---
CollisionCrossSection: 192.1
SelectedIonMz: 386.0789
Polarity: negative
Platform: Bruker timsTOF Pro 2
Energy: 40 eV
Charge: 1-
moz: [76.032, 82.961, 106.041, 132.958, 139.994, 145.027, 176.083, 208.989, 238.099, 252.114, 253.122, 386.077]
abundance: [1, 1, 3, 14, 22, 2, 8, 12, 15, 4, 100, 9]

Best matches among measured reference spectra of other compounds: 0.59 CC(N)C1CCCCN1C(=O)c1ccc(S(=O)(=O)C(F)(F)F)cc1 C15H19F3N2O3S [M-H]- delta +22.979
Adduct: [M-H]-
Formula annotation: C16H16F3N3O3S
Structure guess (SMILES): Cc1cc(NC(=O)c2ccc(S(=O)(=O)C(F)(F)F)cc2)nc(C(C)C)n1
